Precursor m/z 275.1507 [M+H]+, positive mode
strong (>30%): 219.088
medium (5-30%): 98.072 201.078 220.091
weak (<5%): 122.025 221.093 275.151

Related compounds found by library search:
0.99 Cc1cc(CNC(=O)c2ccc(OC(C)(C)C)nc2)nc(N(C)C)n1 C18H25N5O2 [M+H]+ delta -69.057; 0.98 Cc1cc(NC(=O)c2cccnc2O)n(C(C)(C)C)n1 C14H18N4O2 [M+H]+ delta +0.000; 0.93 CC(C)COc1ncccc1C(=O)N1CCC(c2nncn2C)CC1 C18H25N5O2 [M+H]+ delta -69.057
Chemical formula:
C14H18N4O2
Main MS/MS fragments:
219.088 C10H11N4O2+; 201.078 C10H9N4O+; 98.072 C4H8N3+
Compound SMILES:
Cc1cnc(NC(=O)c2ccc(OC(C)(C)C)nc2)[nH]1
Instrument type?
Bruker timsTOF Pro 2
Collision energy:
20 eV
Collision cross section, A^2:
174.4
